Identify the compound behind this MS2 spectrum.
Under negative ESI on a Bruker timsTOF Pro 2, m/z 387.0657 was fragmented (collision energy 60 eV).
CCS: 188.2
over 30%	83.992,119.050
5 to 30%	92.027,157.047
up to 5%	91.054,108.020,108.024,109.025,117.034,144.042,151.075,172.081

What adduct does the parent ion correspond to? [M-H]-
Which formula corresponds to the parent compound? C16H18F2N2O3S2
Annotation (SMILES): O=S(=O)(NC1(c2nccs2)CCCC1)c1ccc(OCC(F)F)cc1
